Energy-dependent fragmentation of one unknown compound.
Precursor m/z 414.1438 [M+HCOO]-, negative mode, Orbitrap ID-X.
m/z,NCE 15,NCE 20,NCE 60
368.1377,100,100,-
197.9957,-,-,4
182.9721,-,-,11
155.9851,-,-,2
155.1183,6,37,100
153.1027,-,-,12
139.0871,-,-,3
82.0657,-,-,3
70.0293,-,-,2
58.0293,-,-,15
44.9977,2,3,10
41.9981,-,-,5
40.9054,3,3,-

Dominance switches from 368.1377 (C17H23ClN3O4-) to 155.1183 (C8H15N2O-) across the collision energy range.
1. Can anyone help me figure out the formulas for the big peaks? 368.1377 C17H23ClN3O4-, 155.1183 C8H15N2O-, 153.1027 C8H13N2O-, 58.0293 C2H4NO-
2. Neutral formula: C17H24ClN3O4
3. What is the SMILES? COc1cc(NC(=O)N2CCCC(CNC(C)=O)C2)c(OC)cc1Cl
